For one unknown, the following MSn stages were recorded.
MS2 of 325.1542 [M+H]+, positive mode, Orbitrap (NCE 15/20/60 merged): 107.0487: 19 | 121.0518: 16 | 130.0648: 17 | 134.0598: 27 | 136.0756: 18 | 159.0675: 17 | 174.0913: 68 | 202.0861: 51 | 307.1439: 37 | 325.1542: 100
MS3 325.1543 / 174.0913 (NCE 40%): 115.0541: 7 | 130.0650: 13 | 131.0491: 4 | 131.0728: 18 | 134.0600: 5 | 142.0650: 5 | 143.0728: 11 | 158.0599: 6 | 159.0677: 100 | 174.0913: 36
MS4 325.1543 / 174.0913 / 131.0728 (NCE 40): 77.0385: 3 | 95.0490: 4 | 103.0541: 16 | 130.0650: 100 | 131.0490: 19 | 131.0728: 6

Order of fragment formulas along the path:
C19H21N2O3+, minus C8H9NO2 gives C11H12NO+, minus C2H3O gives C9H9N+
- What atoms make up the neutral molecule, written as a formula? C19H20N2O3
- SMILES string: COc1ccccc1NC1C=CC(=O)C1Nc1ccccc1OC
